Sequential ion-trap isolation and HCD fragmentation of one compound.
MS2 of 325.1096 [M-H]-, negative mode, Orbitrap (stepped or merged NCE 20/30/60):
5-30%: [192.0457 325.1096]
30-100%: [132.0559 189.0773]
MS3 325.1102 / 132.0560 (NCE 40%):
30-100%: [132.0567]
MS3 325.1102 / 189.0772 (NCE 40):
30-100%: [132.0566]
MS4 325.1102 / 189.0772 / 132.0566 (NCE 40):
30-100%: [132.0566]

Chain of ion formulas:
C17H14FN4O2-, minus C10H8FNO2 gives C7H6N3-
C17H14FN4O2-, minus C8H5FO gives C9H9N4O-, minus C2H3NO gives C7H6N3-
formula	C17H15FN4O2
smiles	c1cccc(F)c1CC(=O)NCC(=O)Nc1nc2ccccc2[nH]1
name	N-{[(1H-1,3-BENZODIAZOL-2-YL)CARBAMOYL]METHYL}-2-(2-FLUOROPHENYL)ACETAMIDE
